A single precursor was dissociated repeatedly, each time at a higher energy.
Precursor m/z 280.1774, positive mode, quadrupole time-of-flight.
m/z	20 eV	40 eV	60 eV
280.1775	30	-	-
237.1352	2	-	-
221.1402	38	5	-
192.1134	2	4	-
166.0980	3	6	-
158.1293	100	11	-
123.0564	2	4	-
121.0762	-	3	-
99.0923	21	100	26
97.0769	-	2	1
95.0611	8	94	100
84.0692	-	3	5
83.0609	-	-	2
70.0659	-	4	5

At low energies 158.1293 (C7H16N3O+) dominates the spectrum; 95.0611 (C5H7N2+) does so at high energies.
1. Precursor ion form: [M+H]+
2. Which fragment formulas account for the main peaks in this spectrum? 221.1402 C11H17N4O+; 158.1293 C7H16N3O+; 99.0923 C5H11N2+; 95.0611 C5H7N2+
3. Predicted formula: C13H21N5O2
4. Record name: N-methyl-2-{4-[2-(1-methyl-1H-pyrazol-4-yl)acetyl]piperazin-1-yl}acetamide
5. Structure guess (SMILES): CNC(=O)CN1CCN(C(=O)Cc2cnn(C)c2)CC1
